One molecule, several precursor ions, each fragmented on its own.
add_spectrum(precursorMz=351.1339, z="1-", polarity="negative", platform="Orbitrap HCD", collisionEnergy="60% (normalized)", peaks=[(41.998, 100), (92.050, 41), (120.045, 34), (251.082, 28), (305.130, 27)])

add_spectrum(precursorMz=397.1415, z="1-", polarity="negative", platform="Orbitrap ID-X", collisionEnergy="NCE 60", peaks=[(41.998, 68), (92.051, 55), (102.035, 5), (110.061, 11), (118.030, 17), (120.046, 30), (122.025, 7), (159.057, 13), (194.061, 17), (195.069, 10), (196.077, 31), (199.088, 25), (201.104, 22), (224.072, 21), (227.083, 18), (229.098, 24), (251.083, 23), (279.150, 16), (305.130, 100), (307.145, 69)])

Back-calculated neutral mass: 352.1412 from 351.1339 as [M-H]-; 352.1433 from 397.1415 as [M+HCOO]-.
- What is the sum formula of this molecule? C20H20N2O4
- Identify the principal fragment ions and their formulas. from the [M+HCOO]- precursor, 307.145 C19H19N2O2-; 305.130 C19H17N2O2-; 196.077 C13H10NO-; 92.051 C6H6N-; 41.998 CNO-
- Resolved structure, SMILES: O=C(O)c1cccc(C(=O)Nc2cccc(C(=O)N3CCCCC3)c2)c1
